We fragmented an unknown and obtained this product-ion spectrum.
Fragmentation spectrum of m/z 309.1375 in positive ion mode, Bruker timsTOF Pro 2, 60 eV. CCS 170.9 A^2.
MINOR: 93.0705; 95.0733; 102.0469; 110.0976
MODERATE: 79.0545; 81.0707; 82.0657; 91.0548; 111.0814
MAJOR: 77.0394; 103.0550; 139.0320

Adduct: [M+H]+
Formula: C16H21ClN2O2
Rdbe: 7
Groups: urea; benzene ring; aryl chloride
Smiles: Clc1ccc(C(C)NC(=O)NC2CC23CCOCC3)cc1
